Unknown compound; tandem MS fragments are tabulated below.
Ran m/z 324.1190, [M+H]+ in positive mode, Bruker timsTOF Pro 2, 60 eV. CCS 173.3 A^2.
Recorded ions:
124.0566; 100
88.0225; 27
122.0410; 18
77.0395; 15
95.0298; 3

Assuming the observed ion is [M+H]+, M is 324.1190 - 1.0073 = 323.1117 Da.
Within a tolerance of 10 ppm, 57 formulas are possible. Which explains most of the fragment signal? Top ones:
C12H19F2N3O3S +0.6 ppm, 100%
C8H18FN9S2 +2.0 ppm, 100%
C9H20F3N3O4S -2.9 ppm, 100%
C15H18FN3O2S +4.2 ppm, 100%
C10H16F3N7S -7.0 ppm, 100%
On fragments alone C15H18FN3O2S and C8H18FN9S2 are a draw. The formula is C15H18FN3O2S (+4.2 ppm, RDBE 8).
Can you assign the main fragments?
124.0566 C7H7FN+, loss of C8H12N2O2S
122.0410 C7H5FN+, loss of C8H14N2O2S
88.0225 C3H6NS+, loss of C12H13FN2O2
Observed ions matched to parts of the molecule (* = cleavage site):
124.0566 *CN(*)c1ccccc1F
122.0410 *CN(*)c1ccccc1F
88.0225 *C1CSCN1
Spectrum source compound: CN(C(=O)C1CSCN1)C1CCN(c2ccccc2F)C1=O, C15H18FN3O2S.
